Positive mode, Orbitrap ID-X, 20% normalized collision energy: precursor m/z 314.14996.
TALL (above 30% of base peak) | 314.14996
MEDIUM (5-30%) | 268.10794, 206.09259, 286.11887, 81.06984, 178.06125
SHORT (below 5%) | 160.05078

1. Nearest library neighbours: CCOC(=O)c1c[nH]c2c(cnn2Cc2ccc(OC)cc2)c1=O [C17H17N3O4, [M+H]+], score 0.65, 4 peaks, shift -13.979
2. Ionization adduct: [M+H]+
3. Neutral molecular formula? C17H19N3O3
4. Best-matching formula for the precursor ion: C17H20N3O3+
5. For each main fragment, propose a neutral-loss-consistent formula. 286.11887 C15H16N3O3+; 268.10794 C15H14N3O2+; 206.09259 C10H12N3O2+; 178.06125 C8H8N3O2+; 81.06984 C6H9+
6. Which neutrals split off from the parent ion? C2H4 (ethylene) to 286.11887; C2H6O (ethanol) to 268.10794
7. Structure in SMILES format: CCOC(=O)c1cnn2ccc(NC(=O)C3CC=CCC3)cc12
